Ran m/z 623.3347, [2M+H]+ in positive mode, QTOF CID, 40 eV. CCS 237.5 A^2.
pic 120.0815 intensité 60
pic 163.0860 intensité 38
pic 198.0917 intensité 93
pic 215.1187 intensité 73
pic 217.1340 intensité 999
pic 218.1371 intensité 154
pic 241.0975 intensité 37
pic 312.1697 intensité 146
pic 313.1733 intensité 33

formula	C18H21N3O2
fragments	312.1697 C18H22N3O2+, 217.1340 C13H17N2O+, 215.1187 C13H15N2O+, 198.0917 C13H12NO+, 120.0815 C8H10N+
rdbe	10
smiles	O=C(NCc1ccc(Cn2ccccc2=O)cc1)NCC1CC1
